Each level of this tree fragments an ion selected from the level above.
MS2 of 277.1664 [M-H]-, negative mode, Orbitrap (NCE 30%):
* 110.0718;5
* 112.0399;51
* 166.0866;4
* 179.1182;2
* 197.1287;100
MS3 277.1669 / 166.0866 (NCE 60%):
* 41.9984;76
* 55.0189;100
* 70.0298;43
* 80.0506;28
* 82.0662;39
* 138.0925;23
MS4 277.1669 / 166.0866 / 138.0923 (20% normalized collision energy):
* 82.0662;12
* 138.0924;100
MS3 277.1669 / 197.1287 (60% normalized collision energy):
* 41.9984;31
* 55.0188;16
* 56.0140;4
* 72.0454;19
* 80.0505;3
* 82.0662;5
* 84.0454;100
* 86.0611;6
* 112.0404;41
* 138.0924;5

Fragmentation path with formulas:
C14H21N4O2-, minus C5H9N3 gives C9H12NO2-, minus CO gives C8H12NO-
C14H21N4O2-, minus C4H4N2 gives C10H17N2O2-
Question: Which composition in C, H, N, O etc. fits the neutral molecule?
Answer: C14H22N4O2
Question: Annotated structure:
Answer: CN(Cc1ccn[nH]1)C(=O)CCC(=O)NC1CCCC1
